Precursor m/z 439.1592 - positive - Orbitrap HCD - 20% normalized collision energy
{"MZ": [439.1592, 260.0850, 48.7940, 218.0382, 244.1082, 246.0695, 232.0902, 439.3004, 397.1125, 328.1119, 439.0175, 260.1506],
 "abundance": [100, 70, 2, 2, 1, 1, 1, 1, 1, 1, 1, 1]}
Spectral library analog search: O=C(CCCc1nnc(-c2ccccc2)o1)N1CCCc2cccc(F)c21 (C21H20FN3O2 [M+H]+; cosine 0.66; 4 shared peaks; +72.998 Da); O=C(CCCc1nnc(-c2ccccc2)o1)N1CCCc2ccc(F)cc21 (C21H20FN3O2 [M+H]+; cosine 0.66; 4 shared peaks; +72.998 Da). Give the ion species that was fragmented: [M+H]+. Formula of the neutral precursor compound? C23H23FN4O2S. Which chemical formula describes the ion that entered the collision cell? C23H24FN4O2S+. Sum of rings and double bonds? 14. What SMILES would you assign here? CCC(SC1=Nc2ccccc2C2=NC(C(C)C)C(=O)N12)C(=O)Nc1ccc(F)cc1.
